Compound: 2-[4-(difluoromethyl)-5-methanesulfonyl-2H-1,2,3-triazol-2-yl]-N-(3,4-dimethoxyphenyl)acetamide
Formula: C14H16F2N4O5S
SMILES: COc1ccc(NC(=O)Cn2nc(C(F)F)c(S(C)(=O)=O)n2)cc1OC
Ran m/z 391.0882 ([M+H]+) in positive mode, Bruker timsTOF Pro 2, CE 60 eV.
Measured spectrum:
78.986 13 CH3O2S+
92.050 11
93.034 9
95.037 7
108.045 7
110.061 71 C6H8NO+
120.045 13 C7H6NO+
122.061 6 C7H8NO+
125.060 8 C7H9O2+
134.060 20 C8H8NO+
135.068 18
138.055 100 C7H8NO2+
148.040 41 C8H6NO2+
152.071 8
153.079 6
163.063 16
